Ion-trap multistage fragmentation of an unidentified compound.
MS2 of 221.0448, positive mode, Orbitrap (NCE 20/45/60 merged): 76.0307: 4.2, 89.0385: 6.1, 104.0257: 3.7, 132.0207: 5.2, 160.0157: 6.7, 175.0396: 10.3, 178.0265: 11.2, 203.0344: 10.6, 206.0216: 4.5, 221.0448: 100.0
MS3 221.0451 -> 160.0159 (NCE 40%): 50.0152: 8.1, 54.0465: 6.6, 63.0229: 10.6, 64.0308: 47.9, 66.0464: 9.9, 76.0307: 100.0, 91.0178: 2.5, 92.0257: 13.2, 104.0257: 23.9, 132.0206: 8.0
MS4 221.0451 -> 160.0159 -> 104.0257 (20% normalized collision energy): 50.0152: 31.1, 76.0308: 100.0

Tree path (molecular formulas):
C11H9O5+ -(C2H5O2)-> C9H4O3+ -(C2O2)-> C7H4O+
{"adduct": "[M+H-H2O]+", "formula": "C11H10O6", "smiles": "COc1cc2c(c(O)c1C(=O)O)C(=O)OCC2", "name": "8-Hydroxy-6-methoxy-1-oxo-3,4-dihydroisochromene-7-carboxylic acid"}
